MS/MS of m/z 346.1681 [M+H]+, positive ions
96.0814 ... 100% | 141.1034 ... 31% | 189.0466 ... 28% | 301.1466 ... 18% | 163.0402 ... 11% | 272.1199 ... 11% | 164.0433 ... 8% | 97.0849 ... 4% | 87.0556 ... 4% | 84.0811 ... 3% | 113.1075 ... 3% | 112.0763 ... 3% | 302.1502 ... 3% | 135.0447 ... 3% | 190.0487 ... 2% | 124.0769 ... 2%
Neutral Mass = 345.1601
Formula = C17H20FN5O2
Fragments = 301.1466 C16H18FN4O+; 272.1199 C15H15FN3O+; 189.0466 C10H6FN2O+; 141.1034 C7H13N2O+; 96.0814 C6H10N+
Smiles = NC(=O)CN1CCCC(NC(=O)c2ccn(-c3ccc(F)cc3)n2)C1
Instrument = Bruker timsTOF Pro 2
Collision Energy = 40 eV
Ccs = 188.2
